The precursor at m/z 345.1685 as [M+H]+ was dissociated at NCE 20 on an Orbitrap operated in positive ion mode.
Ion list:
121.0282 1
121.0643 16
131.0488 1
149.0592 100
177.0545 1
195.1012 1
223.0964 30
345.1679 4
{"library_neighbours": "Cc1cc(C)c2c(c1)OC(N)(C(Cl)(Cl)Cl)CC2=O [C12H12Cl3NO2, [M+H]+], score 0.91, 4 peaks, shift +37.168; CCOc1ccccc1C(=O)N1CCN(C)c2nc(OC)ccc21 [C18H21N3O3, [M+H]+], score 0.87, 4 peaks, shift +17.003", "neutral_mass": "344.1624", "formula": "C20H24O5", "smiles": "CCOc1cc(C(=O)c2ccccc2OCC)c(OCC)cc1OC"}
